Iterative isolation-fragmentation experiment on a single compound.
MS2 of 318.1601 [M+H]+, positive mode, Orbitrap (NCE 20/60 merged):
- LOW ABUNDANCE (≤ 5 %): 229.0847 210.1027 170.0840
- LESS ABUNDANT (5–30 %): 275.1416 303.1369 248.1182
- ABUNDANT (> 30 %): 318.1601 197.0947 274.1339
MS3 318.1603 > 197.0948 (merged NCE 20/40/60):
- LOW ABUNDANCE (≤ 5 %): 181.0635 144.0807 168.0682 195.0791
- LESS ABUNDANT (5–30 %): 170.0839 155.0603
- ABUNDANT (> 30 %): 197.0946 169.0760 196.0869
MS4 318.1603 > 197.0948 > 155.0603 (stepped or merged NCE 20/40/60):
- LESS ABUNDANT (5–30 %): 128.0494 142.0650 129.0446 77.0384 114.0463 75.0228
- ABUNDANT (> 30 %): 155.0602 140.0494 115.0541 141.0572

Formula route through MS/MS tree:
C20H20N3O+ -(C8H9O)-> C12H11N3+ -(C2H4N)-> C10H7N2+
What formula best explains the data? C20H19N3O
What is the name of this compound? 3-(4-methoxyphenyl)-2,5,7-trimethyl-3H-pyrido[4,3,2-de]quinazoline
Proposed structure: COc1ccc(N2C(C)=Nc3ccc(C)c4nc(C)cc2c34)cc1
